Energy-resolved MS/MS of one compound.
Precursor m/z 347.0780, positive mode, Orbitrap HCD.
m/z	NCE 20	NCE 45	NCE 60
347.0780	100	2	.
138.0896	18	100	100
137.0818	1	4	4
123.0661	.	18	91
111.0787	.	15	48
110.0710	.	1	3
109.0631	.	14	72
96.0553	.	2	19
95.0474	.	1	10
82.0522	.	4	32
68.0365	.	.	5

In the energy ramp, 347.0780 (C13H14F3N4O2S+) starts as the base peak and 138.0896 (C6H10N4+) ends as it.
1. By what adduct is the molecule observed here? [M+H]+
2. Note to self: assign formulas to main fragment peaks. 138.0896 C6H10N4+, 123.0661 C5H7N4+, 109.0631 C5H7N3+, 96.0553 C4H6N3+
3. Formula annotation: C13H13F3N4O2S
4. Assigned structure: FC(F)(F)c1cccc(S(=O)(=O)Nc2cnc(N(C)C)nc2)c1
